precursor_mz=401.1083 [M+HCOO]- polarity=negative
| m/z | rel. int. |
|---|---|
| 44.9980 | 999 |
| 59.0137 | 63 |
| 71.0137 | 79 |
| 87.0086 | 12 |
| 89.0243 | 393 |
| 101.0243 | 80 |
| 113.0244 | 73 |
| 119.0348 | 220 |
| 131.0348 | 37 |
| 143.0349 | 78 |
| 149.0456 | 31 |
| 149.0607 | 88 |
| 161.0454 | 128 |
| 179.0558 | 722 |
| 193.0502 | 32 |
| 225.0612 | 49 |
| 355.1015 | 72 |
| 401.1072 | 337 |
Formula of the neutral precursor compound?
C16H20O9
Diagnostic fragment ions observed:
113.0244 = hexuronic-acid or hexose ring fragment; 59.0137 = acetate or sugar cross-ring ion
Assigned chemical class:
Organooxygen compounds / Carbohydrates and carbohydrate conjugates
NP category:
Terpenoids; Monoterpenoids; Secoiridoid monoterpenoids
Substructures:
lactone; alcohol; glycoside
2D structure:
C=CC1C2=CCOC(=O)C2=COC1OC1OC(CO)C(O)C(O)C1O
Structure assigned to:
Gentiopicroside
Biological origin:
Gentiana lutea, Gentiana scabra, Gentiana macrophylla, Swertia japonica, among others
Instrument:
Orbitrap ID-X
Collision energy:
15% (normalized)
